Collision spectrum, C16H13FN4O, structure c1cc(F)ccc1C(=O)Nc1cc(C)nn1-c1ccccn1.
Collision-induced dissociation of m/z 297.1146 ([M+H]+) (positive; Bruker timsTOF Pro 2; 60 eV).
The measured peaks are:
# mz,intensity
74.016,80
75.024,173
95.030,999
123.025,236
123.036,42
Ion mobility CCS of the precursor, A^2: 168.2
